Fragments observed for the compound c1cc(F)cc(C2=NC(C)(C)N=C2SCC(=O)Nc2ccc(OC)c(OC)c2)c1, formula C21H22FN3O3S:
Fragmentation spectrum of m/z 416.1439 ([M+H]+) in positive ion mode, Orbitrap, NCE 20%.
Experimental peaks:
190.0898 44
203.0977 23
235.0697 33 C12H12FN2S+
237.0854 71 C12H14FN2S+
263.0645 999 C13H12FN2OS+
268.1000 50
416.1431 265 C21H23FN3O3S+
